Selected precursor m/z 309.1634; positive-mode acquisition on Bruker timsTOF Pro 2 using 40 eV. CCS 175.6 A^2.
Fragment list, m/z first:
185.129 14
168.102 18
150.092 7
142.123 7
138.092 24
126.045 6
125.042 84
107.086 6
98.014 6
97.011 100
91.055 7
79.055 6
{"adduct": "[M+H]+", "formula": "C16H24N2O2S", "smiles": "C1CC2(CCO1)CCN(C(=O)NC(CC)c1cccs1)C2"}
